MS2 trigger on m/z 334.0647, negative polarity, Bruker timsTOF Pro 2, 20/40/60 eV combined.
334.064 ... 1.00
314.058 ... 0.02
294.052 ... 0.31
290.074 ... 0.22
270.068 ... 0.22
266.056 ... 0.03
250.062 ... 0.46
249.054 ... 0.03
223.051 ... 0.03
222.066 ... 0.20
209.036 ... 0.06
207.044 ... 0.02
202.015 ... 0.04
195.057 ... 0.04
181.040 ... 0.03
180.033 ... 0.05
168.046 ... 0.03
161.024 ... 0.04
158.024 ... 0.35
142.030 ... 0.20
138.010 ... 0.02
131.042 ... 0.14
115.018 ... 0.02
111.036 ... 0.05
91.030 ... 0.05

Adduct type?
[M-H]-
Provide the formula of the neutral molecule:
C15H11F2N3O4
Annotate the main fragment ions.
294.052 C15H8N3O4-, 290.074 C14H10F2N3O2-, 270.068 C14H9FN3O2-, 250.062 C14H8N3O2-, 222.066 C13H8N3O-, 158.024 C9H4NO2-, 142.030 C9H4NO-, 131.042 C5H5F2N2-
What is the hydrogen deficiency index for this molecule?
11
Which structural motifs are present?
carboxylic acid; amide; benzene ring; furan; pyrazole
What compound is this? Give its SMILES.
Cn1ncc(C(=O)Nc2ccc3oc(C(=O)O)cc3c2)c1C(F)F
